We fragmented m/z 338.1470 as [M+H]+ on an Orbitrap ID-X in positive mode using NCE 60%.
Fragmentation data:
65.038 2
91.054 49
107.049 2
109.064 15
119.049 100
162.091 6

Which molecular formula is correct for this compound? C17H18F3N3O. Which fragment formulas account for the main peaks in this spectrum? 162.091 C10H12NO+, 119.049 C8H7O+, 91.054 C7H7+. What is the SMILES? C1(c2cc(C(F)(F)F)nn2CCNC(=O)c2ccccc2C)CC1.
